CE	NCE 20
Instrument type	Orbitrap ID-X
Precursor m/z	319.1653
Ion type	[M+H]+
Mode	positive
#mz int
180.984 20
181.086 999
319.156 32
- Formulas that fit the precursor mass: C17H22N2O4 (+0.2 ppm), C11H23N6O3P (+3.5 ppm), C18H23FN2S (+4.5 ppm); 18 CHNOPSFCl formulas within 5 ppm
- Neutral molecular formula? C17H22N2O4
- Tentative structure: c1cccnc1OCCNCc1cc(OC)c(OC)c(OC)c1
